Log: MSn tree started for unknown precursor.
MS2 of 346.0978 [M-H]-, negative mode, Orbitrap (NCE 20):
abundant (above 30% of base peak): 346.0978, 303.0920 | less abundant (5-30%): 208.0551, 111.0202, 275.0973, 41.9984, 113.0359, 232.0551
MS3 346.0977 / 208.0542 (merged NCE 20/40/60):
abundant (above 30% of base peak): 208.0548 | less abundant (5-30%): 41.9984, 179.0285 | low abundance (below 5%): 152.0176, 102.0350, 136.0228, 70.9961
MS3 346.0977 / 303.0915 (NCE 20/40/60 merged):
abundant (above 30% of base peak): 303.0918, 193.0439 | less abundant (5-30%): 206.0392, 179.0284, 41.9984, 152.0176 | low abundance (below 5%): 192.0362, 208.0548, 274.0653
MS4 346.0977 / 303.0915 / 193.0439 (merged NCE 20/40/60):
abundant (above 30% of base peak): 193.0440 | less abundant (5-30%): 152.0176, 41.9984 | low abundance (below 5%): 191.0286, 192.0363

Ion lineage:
C15H16N5O3S-, minus C6H6N2O2 gives C9H10N3OS-
C15H16N5O3S-, minus CHNO gives C14H15N4O2S-, minus C5H6N2O gives C9H9N2OS-
Q: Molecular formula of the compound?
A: C15H17N5O3S
Q: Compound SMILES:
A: Cc1sc2nc(CN3CCN4C(=O)NC(=O)C4C3)[nH]c(=O)c2c1C
